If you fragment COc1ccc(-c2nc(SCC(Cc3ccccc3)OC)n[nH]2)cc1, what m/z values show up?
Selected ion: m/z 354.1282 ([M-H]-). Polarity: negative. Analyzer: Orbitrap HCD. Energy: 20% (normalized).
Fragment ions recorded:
205.0308 88, 206.0386 7, 322.1012 87, 354.1275 100
